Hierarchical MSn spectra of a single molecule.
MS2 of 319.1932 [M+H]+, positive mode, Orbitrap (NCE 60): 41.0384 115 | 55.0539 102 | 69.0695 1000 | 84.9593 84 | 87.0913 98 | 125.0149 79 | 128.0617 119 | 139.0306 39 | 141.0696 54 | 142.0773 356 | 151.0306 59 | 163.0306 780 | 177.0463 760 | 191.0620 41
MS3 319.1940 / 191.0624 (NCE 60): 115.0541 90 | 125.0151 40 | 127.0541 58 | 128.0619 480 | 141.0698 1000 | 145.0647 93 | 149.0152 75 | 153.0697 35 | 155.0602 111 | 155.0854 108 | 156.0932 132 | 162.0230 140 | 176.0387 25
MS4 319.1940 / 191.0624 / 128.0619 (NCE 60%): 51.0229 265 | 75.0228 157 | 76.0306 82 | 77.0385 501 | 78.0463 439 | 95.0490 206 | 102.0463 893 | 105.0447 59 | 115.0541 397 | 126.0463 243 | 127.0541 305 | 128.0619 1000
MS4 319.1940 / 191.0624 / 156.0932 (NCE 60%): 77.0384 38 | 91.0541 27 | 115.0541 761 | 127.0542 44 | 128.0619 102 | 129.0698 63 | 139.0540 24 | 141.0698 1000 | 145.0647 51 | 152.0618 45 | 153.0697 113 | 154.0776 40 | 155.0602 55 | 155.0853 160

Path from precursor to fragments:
C19H28ClN2+, minus C7H16N2 gives C12H12Cl+, minus C2H4Cl gives C10H8+
C19H28ClN2+, minus C7H16N2 gives C12H12Cl+, minus Cl gives C12H12+
- What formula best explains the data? C19H27ClN2
- Connectivity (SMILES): CC1(C)CCC(CN2CCNCC2)=C(c2ccc(Cl)cc2)C1
